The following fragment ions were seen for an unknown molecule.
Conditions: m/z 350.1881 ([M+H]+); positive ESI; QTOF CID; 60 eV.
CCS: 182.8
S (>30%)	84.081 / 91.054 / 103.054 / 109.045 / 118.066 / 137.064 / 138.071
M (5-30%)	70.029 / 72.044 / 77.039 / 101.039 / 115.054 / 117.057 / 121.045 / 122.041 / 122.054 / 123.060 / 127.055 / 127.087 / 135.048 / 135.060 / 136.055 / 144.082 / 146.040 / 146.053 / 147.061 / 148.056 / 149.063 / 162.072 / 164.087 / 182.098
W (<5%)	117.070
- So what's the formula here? C18H24FN3O3
- Putative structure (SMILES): CC(=O)N1CCC(NC(=O)N2CCOC(c3ccccc3F)C2)CC1
